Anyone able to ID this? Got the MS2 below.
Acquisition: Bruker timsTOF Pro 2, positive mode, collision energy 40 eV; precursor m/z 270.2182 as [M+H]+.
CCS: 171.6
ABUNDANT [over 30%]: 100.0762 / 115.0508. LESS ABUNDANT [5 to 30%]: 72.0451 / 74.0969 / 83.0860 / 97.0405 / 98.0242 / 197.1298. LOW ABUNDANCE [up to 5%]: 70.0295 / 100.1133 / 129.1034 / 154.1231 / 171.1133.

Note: [M+H]+ assumed; M = 270.2182 - 1.0073 = 269.2109 Da.
Against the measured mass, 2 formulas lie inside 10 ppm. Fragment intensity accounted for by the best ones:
C14H27N3O2 +2.2 ppm, 100%
C7H24FN9O +7.9 ppm, 16%
C14H27N3O2 accounts for the largest share of fragment intensity and is selected (+2.2 ppm, RDBE 3).
Fragment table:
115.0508 C4H7N2O2+, loss of C10H21N
100.0762 C5H10NO+, loss of C9H18N2O
98.0242 C4H4NO2+, loss of C10H24N2
97.0405 C4H5N2O+, loss of C10H23NO
83.0860 C6H11+, loss of C8H17N3O2
74.0969 C4H12N+, loss of C10H16N2O2
72.0451 C3H6NO+, loss of C11H22N2O
Which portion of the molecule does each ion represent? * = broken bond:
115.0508 *NC(=O)CCNC(*)=O
100.0762 *C(=O)N(CC)CC
98.0242 *C(=O)CCNC(*)=O
83.0860 *C1CCCCC1
This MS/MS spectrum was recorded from CCN(CC)C(=O)NCCC(=O)NC1CCCCC1, which has the formula C14H27N3O2.
